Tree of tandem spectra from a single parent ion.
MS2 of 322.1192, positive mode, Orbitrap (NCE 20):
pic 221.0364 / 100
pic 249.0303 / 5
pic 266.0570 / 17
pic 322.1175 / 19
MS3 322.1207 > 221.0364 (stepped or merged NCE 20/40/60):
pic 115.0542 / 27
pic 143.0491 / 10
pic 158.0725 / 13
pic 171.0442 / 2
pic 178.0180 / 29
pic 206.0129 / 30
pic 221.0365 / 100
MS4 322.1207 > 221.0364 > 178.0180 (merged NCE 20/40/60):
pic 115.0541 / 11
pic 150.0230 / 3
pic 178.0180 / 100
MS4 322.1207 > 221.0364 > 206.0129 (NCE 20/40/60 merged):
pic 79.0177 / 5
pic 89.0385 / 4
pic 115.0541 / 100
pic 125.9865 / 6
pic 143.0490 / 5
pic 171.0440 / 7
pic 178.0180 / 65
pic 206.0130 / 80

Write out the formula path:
C17H21ClNO3+ -(C5H11NO)-> C12H10ClO2+ -(C2H3O)-> C10H7ClO+
C17H21ClNO3+ -(C5H11NO)-> C12H10ClO2+ -(CH3)-> C11H7ClO2+
Precursor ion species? [M+H]+
Write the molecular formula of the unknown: C17H20ClNO3
Structure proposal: COc1ccc(-c2ccc(CNCC3CCCO3)o2)cc1Cl
